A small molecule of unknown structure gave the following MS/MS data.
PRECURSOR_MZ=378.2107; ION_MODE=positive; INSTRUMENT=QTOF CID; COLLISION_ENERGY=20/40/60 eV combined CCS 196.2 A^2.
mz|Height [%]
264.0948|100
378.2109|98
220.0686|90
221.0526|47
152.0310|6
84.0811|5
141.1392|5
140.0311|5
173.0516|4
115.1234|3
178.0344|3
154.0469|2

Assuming [M+H]+, what neutral mass results? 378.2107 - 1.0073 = 377.2034 Da.
Got 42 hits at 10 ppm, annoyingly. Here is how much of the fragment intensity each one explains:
C19H25F2N5O +1.9 ppm, 100%
C13H27N7O6 +3.0 ppm, 95%
C16H32ClN5OS +4.8 ppm, 77%
C22H24FN5 +4.9 ppm, 77%
Chosen: C19H25F2N5O. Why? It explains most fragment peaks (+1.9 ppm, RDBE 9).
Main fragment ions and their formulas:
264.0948 C13H12F2N3O+, loss of C6H14N2
221.0526 C11H7F2N2O+, loss of C8H19N3
220.0686 C11H8F2N3+, loss of C8H18N2O
141.1392 C8H17N2+, loss of C11H9F2N3O
84.0811 C5H10N+, loss of C14H16F2N4O
Explained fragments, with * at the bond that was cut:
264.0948 *CCNC(=O)c1cc(C)n(-c2c(F)cccc2F)n1
221.0526 *C(=O)c1cc(C)n(-c2c(F)cccc2F)n1
141.1392 *CCN1CCN(CC)CC1
Structure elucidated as CCN1CCN(CCNC(=O)c2cc(C)n(-c3c(F)cccc3F)n2)CC1; its formula is C19H25F2N5O.
